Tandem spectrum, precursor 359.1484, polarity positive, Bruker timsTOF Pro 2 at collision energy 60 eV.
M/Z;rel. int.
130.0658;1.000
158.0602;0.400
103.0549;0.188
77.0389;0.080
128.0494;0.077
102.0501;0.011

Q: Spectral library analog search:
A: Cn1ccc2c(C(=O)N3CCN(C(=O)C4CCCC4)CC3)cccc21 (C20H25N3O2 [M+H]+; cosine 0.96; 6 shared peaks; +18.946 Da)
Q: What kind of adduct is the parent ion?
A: [M+Na]+
Q: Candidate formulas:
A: C19H20N4O2 (+1.6 ppm), C14H20F4N4O (+5.5 ppm), C14H26FN2O4P (-6.7 ppm), C13H25ClN4O4 (+8.2 ppm), C14H18F2N8 (-9.1 ppm); 44 CHNOPSFCl formulas within 10 ppm
Q: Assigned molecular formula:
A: C19H20N4O2
Q: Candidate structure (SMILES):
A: N1(C(=O)c2cccc3c2ccn3C)CCCC1c1noc(C2CC2)n1
